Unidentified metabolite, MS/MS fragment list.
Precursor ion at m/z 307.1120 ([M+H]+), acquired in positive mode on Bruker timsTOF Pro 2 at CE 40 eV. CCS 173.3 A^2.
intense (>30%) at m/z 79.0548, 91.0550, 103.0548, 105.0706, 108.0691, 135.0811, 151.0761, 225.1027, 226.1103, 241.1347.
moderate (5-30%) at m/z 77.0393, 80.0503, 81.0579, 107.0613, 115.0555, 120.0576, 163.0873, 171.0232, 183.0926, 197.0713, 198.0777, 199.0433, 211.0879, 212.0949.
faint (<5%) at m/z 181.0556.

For [M+H]+ the neutral molecule weighs 307.1120 - 1.0073 = 306.1047.
Accurate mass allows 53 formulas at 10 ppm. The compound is C15H18N2O3S (+3.0 ppm, 8 rings plus double bonds).
Consistent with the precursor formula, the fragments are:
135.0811 C9H11O+, loss of C6H8N2O2S
108.0691 C6H8N2+, loss of C9H11O3S
105.0706 C8H9+, loss of C7H10N2O3S
103.0548 C8H7+, loss of C7H12N2O3S
91.0550 C7H7+, loss of C8H12N2O3S; benzyl/tropylium
Annotation: c1cc(OC)c(S(=O)(=O)Nc2cc(C)ccn2)cc1CC, C15H18N2O3S
